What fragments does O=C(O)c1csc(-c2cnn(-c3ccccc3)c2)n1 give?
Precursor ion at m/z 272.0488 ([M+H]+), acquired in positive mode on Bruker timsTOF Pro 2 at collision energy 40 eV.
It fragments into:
77.039 4 C6H5+
104.050 8
128.049 4 C9H6N+
142.053 3 C9H6N2+
155.061 11
169.064 56
175.033 5
182.072 100
194.071 7
226.043 26 C12H8N3S+
254.038 14 C13H8N3OS+
Ion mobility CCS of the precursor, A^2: 162.3
